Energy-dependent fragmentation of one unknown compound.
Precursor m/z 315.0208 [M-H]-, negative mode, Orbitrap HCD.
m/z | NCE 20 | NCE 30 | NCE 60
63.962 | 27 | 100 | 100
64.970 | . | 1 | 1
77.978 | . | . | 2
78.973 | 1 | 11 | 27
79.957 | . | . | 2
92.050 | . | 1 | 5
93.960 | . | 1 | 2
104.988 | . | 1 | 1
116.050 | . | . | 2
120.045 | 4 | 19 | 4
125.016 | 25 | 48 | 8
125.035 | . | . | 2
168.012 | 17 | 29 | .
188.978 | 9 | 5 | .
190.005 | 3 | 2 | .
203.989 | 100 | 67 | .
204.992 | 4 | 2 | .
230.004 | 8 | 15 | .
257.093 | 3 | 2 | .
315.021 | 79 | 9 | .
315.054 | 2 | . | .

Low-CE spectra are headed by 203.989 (C7H7ClNO2S-); high-CE spectra are headed by 63.962 (O2S-).
Which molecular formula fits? C12H13ClN2O4S. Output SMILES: C1(=O)C(NS(=O)(=O)Cc2ccccc2Cl)CC(=O)N1C.
